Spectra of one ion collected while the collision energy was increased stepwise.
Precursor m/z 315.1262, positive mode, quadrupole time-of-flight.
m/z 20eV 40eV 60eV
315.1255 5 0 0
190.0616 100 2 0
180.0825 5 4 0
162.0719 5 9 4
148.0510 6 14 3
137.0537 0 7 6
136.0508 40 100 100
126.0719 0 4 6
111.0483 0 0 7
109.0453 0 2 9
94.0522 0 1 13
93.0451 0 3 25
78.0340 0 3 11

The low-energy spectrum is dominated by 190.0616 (C9H8N3O2+), the high-energy spectrum by 136.0508 (C6H6N3O+).
Ion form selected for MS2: [M+H]+
What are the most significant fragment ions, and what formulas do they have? 190.0616 C9H8N3O2+; 148.0510 C7H6N3O+; 136.0508 C6H6N3O+
What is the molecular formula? C16H15FN4O2
Which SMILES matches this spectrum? Cc1ccc(NC(=O)CCn2nc3ccccn3c2=O)cc1F
